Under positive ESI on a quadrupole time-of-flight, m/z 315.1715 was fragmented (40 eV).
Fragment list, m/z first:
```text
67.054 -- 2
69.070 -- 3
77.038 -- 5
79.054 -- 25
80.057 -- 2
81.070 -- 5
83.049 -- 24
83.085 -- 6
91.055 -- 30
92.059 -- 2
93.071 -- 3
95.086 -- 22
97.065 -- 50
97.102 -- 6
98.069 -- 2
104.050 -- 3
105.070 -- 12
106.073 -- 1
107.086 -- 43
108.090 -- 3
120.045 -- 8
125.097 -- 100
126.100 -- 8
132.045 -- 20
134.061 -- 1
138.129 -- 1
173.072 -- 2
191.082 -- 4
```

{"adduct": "[M+H]+", "formula": "C18H22N2O3", "smiles": "CN(C(=O)COc1ccccc1C#N)C1C2CCOC2C1(C)C"}
